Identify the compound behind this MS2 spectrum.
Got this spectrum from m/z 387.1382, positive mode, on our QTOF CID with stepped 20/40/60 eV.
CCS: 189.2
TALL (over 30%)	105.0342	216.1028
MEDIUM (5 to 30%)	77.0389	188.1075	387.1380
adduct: [M+H]+
diagnostic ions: 105.0342 = benzoyl; 77.0389 = phenyl
formula: C20H22N2O4S
rdbe: 11
groups: amide; benzene ring; piperidine
smiles: C1C(C(=O)Nc2ccccc2S(C)(=O)=O)CCCN1C(=O)c1ccccc1
